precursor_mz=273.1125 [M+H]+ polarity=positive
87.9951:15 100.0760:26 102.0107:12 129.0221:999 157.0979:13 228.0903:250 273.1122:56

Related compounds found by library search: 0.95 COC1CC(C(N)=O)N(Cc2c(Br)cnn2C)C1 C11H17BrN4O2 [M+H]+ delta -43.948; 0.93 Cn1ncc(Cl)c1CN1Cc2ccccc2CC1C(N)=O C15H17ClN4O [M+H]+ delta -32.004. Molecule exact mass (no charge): 272.1040. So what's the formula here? C11H17ClN4O2. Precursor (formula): C11H18ClN4O2+. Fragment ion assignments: 228.0903 C10H15ClN3O+; 129.0221 C5H6ClN2+. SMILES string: Clc1cnn(C)c1CN1CC(OC)CC1C(N)=O. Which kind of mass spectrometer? Bruker timsTOF Pro 2. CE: 20/40/60 eV combined.
